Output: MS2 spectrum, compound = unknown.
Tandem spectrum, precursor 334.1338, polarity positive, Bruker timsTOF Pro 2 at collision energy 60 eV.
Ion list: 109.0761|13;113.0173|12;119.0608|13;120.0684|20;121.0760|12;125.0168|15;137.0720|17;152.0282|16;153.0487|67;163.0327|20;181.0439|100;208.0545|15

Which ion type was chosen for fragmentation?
[M+H]+
Formula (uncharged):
C15H19N5O2S
Proper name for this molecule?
2-[2-(2-oxopyrrolidin-1-yl)-1,3-thiazol-4-yl]-N-[1-(1H-pyrazol-1-yl)propan-2-yl]acetamide
Give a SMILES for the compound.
CC(Cn1cccn1)NC(=O)Cc1csc(N2CCCC2=O)n1
